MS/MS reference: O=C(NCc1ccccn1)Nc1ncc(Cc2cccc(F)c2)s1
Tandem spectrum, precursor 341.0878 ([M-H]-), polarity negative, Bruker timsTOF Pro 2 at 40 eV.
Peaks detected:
above 30% of base peak | 97.994 [C3H2N2S-] / 180.029
5-30% | 207.039 [C10H8FN2S-]
below 5% | 146.041 / 165.013 / 134.041 / 175.063
